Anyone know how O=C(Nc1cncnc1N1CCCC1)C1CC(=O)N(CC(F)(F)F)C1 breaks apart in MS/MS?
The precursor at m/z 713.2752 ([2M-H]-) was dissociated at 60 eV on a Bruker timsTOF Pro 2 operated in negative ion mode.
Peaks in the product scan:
160.021 = 0.03, 201.115 = 0.05, 227.094 = 0.02,
245.104 = 0.64, 356.134 = 1.00
CCS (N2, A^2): 247.1
